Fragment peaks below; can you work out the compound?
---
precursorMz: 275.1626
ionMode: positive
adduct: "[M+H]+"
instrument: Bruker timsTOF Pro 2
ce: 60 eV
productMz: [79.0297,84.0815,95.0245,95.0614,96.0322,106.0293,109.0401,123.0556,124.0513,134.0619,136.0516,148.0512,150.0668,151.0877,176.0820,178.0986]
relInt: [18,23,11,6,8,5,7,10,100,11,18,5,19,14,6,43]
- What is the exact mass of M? 274.1542
- If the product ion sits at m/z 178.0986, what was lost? C4H7N3
- What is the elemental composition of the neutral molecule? C13H18N6O
- Which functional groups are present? piperidine, pyrimidine
- SMILES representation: CCOc1cc(N2CCC(n3ccnn3)CC2)ncn1
